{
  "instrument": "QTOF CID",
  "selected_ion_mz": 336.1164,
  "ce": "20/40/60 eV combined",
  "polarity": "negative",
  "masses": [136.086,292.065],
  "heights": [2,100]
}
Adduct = [M-H]-
Neutral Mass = 337.1238
Formula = C16H17F2N3O3
Fragments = 292.065 C14H10F2N2O3-
Smiles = Cc1cc(F)c(CC(=O)NC2COCC2Oc2cn[nH]c2)cc1F
